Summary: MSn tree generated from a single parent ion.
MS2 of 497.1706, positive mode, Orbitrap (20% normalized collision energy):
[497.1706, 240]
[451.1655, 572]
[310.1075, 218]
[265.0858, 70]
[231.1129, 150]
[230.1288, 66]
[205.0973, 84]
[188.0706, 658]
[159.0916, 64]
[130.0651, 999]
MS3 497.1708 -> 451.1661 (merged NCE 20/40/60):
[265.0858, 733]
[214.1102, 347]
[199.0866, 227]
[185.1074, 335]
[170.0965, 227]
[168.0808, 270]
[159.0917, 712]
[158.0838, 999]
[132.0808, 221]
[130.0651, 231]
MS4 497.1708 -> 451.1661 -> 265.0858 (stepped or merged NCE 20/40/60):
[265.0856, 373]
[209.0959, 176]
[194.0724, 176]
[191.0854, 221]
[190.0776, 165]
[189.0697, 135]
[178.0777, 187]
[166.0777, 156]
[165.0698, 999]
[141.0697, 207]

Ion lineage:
C29H25N2O6+ -(CH2O2)-> C28H23N2O4+ -(C11H10N2O)-> C17H13O3+
1. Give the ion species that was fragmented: [M+H]+
2. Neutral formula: C29H24N2O6
3. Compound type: Phenylpropanoids and polyketides > Neoflavonoids
4. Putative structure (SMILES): CC(Oc1ccc2c(-c3ccccc3)cc(=O)oc2c1)C(=O)NC(Cc1c[nH]c2ccccc12)C(=O)O
5. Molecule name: EiM07-19711
